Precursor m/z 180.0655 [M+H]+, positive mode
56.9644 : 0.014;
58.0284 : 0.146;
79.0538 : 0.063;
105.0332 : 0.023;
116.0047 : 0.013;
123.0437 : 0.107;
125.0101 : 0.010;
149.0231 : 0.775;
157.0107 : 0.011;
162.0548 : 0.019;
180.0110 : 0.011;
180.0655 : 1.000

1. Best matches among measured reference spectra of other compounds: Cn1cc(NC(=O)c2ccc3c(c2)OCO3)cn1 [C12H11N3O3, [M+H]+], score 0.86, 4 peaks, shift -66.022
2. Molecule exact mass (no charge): 179.0582
3. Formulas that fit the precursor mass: C9H9NO3 (-0.1 ppm), C7H11F2NS (+1.1 ppm), C4H10ClN5O (+4.7 ppm)
4. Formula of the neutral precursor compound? C9H9NO3
5. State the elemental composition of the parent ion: C9H10NO3+
6. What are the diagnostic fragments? 105.0332 = benzoyl
7. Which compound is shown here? 3-(methylcarbamoyl)benzoic Acid
8. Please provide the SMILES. CNC(=O)c1cccc(C(=O)O)c1
9. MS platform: Orbitrap ID-X
10. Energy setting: NCE 20%
